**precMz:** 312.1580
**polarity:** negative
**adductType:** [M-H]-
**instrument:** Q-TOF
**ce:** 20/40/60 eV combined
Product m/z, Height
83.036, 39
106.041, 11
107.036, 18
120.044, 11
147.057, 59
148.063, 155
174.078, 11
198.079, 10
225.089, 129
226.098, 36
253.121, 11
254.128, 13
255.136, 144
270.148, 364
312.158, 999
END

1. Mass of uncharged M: 313.1651
2. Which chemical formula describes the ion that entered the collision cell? C15H18N7O-
3. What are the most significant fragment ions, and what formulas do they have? 270.148 C13H16N7-; 148.063 C6H6N5-; 147.057 C8H7N2O-
4. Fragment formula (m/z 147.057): C8H7N2O-
5. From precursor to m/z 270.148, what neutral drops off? C2H2O
6. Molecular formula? C15H19N7O
7. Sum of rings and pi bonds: 10
8. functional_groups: pyrimidine
9. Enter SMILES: Cc1cc(NC2CCC(Cc3nnc(C)o3)C2)n2ncnc2n1
